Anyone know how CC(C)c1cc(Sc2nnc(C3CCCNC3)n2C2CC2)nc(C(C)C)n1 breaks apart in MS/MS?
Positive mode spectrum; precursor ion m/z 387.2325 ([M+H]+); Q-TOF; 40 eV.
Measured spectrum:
{180.151;4 | 192.151;3 | 204.150;3 | 206.166;3 | 208.091;6 C10H14N3S+ | 218.166;3 | 246.197;6 | 271.192;6 | 273.209;22 | 290.133;3 | 303.141;9 C14H19N6S+ | 318.163;15 C15H22N6S+ | 331.171;62 C16H23N6S+ | 345.187;30 C17H25N6S+ | 346.195;35 C17H26N6S+ | 387.234;100 C20H31N6S+}
Collision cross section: 192.1
